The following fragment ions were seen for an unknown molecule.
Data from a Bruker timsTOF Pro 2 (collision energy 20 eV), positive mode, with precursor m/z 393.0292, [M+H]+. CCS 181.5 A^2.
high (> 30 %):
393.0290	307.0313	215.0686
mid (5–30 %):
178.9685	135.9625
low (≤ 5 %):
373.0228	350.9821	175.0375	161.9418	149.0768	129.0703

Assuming [M+H]+, what neutral mass results? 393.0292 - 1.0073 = 392.0219 Da.
10 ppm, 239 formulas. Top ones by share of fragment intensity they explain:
C14H11ClF2N2O7 -0.9 ppm, 100%
C10H9F5N4O5S +1.4 ppm, 100%
C15H12ClF3N2O3S +2.5 ppm, 100%
Equal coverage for C15H12ClF3N2O3S and C14H11ClF2N2O7 in the MS/MS; the formula we report is C15H12ClF3N2O3S (+2.5 ppm, RDBE 9).
Identify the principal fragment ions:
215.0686 C11H10F3O+, loss of C4H3ClN2O2S
129.0703 C10H9+, loss of C5H4ClF3N2O3S
On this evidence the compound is 4-chloro-3-hydroxy-N-[(1r,3r)-3-[3-(trifluoromethoxy)phenyl]cyclobutyl]-1,2-thiazole-5-carboxamide (C15H12ClF3N2O3S), SMILES O=C(NC1CC(c2cccc(OC(F)(F)F)c2)C1)c1snc(O)c1Cl.
